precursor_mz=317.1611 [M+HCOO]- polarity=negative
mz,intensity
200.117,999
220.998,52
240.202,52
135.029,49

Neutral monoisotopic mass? 272.1637. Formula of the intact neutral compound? C15H20N4O. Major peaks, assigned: 200.117 C12H14N3-. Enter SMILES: CCNC(=O)NC(CC)c1nc(-c2ccccc2)c[nH]1. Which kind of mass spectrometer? Bruker timsTOF Pro 2. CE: stepped 40/60 eV. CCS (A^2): 266.9.
